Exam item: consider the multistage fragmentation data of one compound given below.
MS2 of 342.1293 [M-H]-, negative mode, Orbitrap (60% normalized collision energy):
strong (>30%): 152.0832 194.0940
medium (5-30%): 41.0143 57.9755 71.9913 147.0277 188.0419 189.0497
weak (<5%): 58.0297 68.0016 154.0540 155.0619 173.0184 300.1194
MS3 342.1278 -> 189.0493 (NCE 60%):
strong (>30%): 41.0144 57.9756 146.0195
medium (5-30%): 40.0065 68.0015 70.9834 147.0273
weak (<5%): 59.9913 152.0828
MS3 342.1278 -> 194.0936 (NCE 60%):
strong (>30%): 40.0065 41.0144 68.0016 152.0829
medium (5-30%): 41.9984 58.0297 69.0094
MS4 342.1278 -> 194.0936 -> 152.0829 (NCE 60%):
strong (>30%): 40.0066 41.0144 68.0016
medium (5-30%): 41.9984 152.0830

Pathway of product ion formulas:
C18H20N3O2S- -(C8H11NO2)-> C10H9N2S-
- Give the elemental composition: C18H21N3O2S
- Propose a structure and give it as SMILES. CC(=O)N1CCC(C(=O)Nc2nc(-c3ccccc3C)cs2)CC1
